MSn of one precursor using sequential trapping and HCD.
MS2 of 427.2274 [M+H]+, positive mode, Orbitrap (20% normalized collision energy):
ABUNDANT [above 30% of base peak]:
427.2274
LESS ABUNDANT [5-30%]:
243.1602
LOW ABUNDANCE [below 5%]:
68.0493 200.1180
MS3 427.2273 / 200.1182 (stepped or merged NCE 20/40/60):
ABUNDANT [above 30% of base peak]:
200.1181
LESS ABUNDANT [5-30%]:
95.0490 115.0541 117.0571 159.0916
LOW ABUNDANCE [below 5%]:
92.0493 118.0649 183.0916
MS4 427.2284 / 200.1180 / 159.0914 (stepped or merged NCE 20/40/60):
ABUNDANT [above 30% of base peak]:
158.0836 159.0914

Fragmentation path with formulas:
C22H31N6OS+, minus C10H17N3OS gives C12H14N3+, minus C2H3N gives C10H11N2+
1. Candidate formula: C22H30N6OS
2. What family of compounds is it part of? Organic acids and derivatives > Carboxylic acids and derivatives > Amino acids, peptides, and analogues
3. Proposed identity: Teneligliptin
4. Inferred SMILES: Cc1cc(N2CCN(C3CNC(C(=O)N4CCSC4)C3)CC2)n(-c2ccccc2)n1
